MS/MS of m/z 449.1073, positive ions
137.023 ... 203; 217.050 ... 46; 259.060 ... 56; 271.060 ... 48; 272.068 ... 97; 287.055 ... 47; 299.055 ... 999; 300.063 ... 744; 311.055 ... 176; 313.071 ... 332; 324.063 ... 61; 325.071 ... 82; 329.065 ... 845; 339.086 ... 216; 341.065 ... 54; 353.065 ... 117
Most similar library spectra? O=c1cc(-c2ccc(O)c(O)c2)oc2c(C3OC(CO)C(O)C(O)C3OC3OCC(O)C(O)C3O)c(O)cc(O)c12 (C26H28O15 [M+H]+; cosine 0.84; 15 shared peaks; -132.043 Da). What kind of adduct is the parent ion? [M+H]+. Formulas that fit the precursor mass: C13H21ClF3N6O4P (-0.5 ppm), C21H20O11 (-1.2 ppm), C18H23ClF5O3P (+1.5 ppm); 174 CHNOPSFCl formulas within 5 ppm. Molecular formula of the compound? C21H20O11. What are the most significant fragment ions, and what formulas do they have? 329.065 C17H13O7+; 300.063 C16H12O6+; 299.055 C16H11O6+. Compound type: Flavonoids / Flavonoid glycosides. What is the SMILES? O=c1cc(-c2ccc(O)c(O)c2)oc2c(C3OC(CO)C(O)C(O)C3O)c(O)cc(O)c12. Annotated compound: Orientin. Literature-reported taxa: Passiflora incarnata, Vitex polygama, Trollius chinensis, Retama sphaerocarpa and 89 more. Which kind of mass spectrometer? Orbitrap ID-X. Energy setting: 60% (normalized).
